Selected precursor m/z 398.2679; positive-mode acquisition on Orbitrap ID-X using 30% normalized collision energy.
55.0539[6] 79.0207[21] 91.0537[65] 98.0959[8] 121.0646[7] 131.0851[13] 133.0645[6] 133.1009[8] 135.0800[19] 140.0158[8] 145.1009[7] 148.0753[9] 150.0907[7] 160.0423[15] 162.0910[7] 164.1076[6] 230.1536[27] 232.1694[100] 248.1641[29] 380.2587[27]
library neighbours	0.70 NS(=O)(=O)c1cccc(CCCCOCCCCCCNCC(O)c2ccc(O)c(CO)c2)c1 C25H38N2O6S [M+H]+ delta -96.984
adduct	[M+H-H2O]+
candidate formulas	C25H37NO4 (-2.6 ppm), C23H36F3NO2 (+3.3 ppm), C21H33N7O2 (+3.9 ppm), C18H37N7O2S (-4.2 ppm); 17 CHNOPSFCl formulas within 5 ppm
formula	C25H37NO4
precursor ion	C25H36NO3+
fragments	380.2587 C25H34NO2+, 248.1641 C15H22NO2+, 232.1694 C15H22NO+, 230.1536 C15H20NO+, 148.0753 C9H10NO+, 135.0800 C9H11O+, 131.0851 C10H11+, 91.0537 C7H7+
name	salmeterol
smiles	C(O)(CNCCCCCCOCCCCc1ccccc1)c1ccc(O)c(CO)c1
